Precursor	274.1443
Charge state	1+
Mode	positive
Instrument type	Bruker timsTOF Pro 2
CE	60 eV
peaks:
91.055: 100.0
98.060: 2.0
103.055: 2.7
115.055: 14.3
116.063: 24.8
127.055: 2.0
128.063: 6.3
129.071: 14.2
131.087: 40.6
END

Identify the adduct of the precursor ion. [M+H]+. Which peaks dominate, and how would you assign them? 131.087 C10H11+, 129.071 C10H9+, 128.063 C10H8+, 116.063 C9H8+, 115.055 C9H7+, 91.055 C7H7+. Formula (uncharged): C16H19NO3. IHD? 8. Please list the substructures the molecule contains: carboxylic acid, amide, benzene ring, pyrrolidine. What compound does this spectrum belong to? 1-(1,2,3,4-tetrahydronaphthalene-1-carbonyl)pyrrolidine-3-carboxylic acid. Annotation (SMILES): O=C(O)C1CCN(C(=O)C2CCCc3ccccc32)C1.
